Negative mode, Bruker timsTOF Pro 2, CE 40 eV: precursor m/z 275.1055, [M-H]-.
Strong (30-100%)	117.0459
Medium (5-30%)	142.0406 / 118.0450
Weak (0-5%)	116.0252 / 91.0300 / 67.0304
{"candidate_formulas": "C12H21O5P (+0.4 ppm), C15H12N6 (+1.6 ppm), C9H14F2N6O2 (-6.7 ppm); 25 CHNOPSFCl formulas within 10 ppm", "formula": "C15H12N6", "precursor_ion": "C15H11N6-", "fragments": "142.0406 C8H4N3-; 117.0459 C7H5N2-; 67.0304 C3H3N2-", "smiles": "N#Cc1ccc(NCc2cccnc2-n2cccn2)nc1", "name": "6-({[2-(1H-pyrazol-1-yl)pyridin-3-yl]methyl}amino)pyridine-3-carbonitrile"}
